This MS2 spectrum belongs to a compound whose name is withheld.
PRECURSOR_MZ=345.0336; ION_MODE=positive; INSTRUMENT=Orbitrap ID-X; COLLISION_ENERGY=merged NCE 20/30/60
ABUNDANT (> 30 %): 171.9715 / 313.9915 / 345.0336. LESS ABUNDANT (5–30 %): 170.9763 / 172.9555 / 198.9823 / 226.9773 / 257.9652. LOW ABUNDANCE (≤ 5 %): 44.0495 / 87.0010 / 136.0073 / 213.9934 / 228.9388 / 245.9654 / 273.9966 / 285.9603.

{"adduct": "[M+H]+", "formula": "C13H14Cl2N4OS", "name": "2-{[5-(2,4-dichlorophenyl)-4-ethyl-4H-1,2,4-triazol-3-yl]sulfanyl}-N-methylacetamide", "smiles": "CCn1c(SCC(=O)NC)nnc1-c1ccc(Cl)cc1Cl"}
